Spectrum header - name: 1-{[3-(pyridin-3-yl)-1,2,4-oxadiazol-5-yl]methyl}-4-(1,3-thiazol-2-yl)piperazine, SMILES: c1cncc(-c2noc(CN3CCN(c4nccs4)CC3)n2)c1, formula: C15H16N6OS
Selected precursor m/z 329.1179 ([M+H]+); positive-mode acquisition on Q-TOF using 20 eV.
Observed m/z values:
82.065|0.042,127.033|0.052,
182.075|1.000,184.073|0.063,
329.118|0.365
CCS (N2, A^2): 178.8
